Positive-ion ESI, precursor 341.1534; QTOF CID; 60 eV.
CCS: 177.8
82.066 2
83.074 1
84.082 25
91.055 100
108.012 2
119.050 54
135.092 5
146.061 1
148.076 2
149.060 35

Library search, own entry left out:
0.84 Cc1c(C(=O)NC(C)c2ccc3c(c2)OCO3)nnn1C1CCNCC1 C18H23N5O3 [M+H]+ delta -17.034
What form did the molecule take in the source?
[M+H]+
Which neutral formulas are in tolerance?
C16H24N2O4S (+1.3 ppm), C16H22ClFN4O (-1.5 ppm), C14H21FN6OS (-6.0 ppm), C15H27Cl2FN2O (-6.8 ppm); 58 CHNOPSFCl formulas within 10 ppm
Formula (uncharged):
C16H24N2O4S
Fragmentation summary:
149.060 C9H9O2+, 119.050 C8H7O+, 91.055 C7H7+
Any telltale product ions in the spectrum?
91.055 = benzyl/tropylium, 84.082 = tetrahydropyridinium (piperidine type)
Identify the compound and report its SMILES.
c1cccc(CN(C)C2CCN(S(C)(=O)=O)CC2)c1C(=O)OC
